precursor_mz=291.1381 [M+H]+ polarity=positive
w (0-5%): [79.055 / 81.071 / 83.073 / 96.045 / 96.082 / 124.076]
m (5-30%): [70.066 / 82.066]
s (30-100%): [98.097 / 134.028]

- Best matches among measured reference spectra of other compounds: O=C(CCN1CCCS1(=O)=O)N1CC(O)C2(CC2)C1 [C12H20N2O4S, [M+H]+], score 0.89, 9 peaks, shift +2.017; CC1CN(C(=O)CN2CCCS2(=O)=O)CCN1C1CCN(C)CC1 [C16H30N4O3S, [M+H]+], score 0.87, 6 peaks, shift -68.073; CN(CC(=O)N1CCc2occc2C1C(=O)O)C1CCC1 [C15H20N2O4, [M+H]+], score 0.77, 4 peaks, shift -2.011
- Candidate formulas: C12H22N2O4S (+2.7 ppm), C8H21F2N4O3P (-3.8 ppm), C15H18F4O (+5.0 ppm), C10H19FN6OS (-5.8 ppm); 27 CHNOPSFCl formulas within 10 ppm
- Based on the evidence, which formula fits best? C12H22N2O4S
- Compound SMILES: C1N(C(=O)CCN2CCCS2(=O)=O)CCCC1(C)O
- Instrument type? Bruker timsTOF Pro 2
- CE: 60 eV
